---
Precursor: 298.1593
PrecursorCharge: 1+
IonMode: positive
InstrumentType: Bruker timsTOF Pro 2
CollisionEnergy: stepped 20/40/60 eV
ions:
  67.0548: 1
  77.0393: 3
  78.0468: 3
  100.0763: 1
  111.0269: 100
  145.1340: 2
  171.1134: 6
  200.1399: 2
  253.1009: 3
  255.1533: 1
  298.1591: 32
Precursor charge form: [M+H]+
Which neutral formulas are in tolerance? C14H23N3O2S (+3.1 ppm), C15H24NO3P (+8.9 ppm), C11H19N7O3 (-9.8 ppm); 21 CHNOPSFCl formulas within 10 ppm
Give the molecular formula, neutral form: C14H23N3O2S
Top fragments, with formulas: 171.1134 C8H15N2O2+, 111.0269 C6H7S+
What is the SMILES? Cc1csc(CNC(=O)N2CCOC(CN(C)C)C2)c1
